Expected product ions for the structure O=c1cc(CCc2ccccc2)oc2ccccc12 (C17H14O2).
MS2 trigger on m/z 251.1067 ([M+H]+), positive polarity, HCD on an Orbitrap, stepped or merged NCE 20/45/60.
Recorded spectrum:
65.0383 29
91.0540 917
121.0282 130
160.0519 271
251.1067 999
